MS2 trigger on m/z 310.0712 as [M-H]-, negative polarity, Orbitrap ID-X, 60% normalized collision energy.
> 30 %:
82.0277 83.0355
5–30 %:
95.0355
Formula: C12H14ClN5O3
Smiles: COc1cc(CNc2ncn[nH]2)cc(Cl)c1OCC(N)=O
Name: 2-{2-chloro-6-methoxy-4-[(1H-1,2,4-triazol-3-ylamino)methyl]phenoxy}acetamide
